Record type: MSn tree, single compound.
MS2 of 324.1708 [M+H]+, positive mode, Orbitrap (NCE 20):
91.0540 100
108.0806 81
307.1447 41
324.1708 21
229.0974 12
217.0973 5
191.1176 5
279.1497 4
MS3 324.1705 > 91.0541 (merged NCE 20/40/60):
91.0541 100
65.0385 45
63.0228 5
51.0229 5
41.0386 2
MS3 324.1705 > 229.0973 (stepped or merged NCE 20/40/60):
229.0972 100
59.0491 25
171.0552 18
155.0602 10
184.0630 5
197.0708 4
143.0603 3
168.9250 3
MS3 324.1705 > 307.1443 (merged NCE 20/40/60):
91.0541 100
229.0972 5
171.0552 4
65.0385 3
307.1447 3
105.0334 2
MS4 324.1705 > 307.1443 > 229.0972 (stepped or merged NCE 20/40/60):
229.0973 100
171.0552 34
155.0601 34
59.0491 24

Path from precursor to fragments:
C19H22N3O2+ -(C12H15N3O2)-> C7H7+
C19H22N3O2+ -(C6H9N)-> C13H13N2O2+
C19H22N3O2+ -(H3N)-> C19H19N2O2+ -(C6H6)-> C13H13N2O2+
FORMULA	C19H21N3O2
SMILES	COCCn1ccc2c(NC(=O)NCc3ccccc3)cccc21
